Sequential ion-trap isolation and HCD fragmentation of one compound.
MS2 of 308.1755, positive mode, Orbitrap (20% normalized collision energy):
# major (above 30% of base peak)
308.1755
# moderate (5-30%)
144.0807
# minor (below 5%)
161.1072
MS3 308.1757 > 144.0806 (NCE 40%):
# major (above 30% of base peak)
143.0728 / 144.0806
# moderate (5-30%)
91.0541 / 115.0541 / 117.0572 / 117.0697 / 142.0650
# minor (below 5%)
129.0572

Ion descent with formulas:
C19H22N3O+ -(C9H12N2O)-> C10H10N+
State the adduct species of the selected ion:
[M+H]+
Which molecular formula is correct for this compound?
C19H21N3O
Resolved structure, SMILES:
CC(NC(=O)N1CCC2Cc3ncccc3C21)c1ccccc1
